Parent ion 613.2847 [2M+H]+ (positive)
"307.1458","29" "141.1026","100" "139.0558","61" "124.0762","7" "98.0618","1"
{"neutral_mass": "306.1380", "formula": "C16H19FN2O3", "fragments": "307.1458 C16H20FN2O3+, 141.1026 C7H13N2O+, 139.0558 C8H8FO+, 124.0762 C7H10NO+", "groups": "amide; lactam; methoxy; benzene ring; piperidine; aryl fluoride", "smiles": "COc1ccc(CC(=O)N2CCCC3C(=O)NCC32)cc1F", "instrument": "Bruker timsTOF Pro 2", "collision_energy": "60 eV", "ccs": "234.3"}
